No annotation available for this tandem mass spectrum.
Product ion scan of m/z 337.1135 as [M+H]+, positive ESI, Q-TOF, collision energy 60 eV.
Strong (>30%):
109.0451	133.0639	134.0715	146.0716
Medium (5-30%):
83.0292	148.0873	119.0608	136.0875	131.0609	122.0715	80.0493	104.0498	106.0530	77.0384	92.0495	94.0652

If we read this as [M+H]+, the neutral should be 337.1135 - 1.0073 = 336.1062 Da.
Formula: C15H17FN4O2S, +1.8 ppm, RDBE 9 (one of 84 candidates at 10 ppm).
Interpretation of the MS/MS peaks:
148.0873 C8H10N3+, loss of C7H8FNO2S
146.0716 C8H8N3+, loss of C7H10FNO2S
134.0715 C7H8N3+, loss of C8H10FNO2S
131.0609 C8H7N2+, loss of C7H11FN2O2S
122.0715 C6H8N3+, loss of C9H10FNO2S
119.0608 C7H7N2+, loss of C8H11FN2O2S
109.0451 C7H6F+, loss of C8H12N4O2S; fluorobenzyl
106.0530 C6H6N2+, loss of C9H12FN2O2S
104.0498 C7H6N+, loss of C8H12FN3O2S
Assign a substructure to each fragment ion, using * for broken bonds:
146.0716 *c1ccc(C2CCCN2*)nn1
134.0715 *CCC(*)c1ccc(N)nn1
122.0715 *CC(*)c1ccc(N)nn1
109.0451 *c1c(C)cccc1F
Compound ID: 6-[1-(2-fluoro-6-methylbenzenesulfonyl)pyrrolidin-2-yl]pyridazin-3-amine; molecular formula C15H17FN4O2S; SMILES Cc1cccc(F)c1S(=O)(=O)N1CCCC1c1ccc(N)nn1
